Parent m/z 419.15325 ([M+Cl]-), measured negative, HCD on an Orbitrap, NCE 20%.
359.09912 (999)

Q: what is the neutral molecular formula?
C25H24N2O2
Determine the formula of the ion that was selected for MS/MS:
C25H24ClN2O2-
How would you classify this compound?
Benzene and substituted derivatives / Diphenylmethanes
Which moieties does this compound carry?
amide; methoxy; benzene ring; indole
Tentative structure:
COc1ccc2[nH]cc(CCNC(=O)C(c3ccccc3)c3ccccc3)c2c1
Identified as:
N-[2-(5-methoxy-1H-indol-3-yl)ethyl]-2,2-diphenylacetamide
